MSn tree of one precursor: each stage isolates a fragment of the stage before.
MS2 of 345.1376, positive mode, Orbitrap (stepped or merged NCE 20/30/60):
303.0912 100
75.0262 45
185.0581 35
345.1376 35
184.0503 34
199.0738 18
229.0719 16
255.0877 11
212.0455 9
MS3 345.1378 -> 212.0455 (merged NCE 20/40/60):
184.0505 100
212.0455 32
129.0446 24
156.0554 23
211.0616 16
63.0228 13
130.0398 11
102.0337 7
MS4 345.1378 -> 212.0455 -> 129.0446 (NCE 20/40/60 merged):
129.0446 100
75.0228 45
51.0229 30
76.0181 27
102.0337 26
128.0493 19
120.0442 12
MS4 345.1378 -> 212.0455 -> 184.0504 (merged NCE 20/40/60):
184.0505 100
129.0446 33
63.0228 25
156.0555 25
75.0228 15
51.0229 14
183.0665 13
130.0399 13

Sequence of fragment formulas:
C17H21N4O2S+ -(C6H15NS)-> C11H6N3O2+ -(CO)-> C10H6N3O+
Adduct	[M+H]+
Formula	C17H20N4O2S
Smiles	CC(C)n1ncc2c(C(=O)NCCSC)cc(-c3ccco3)nc21
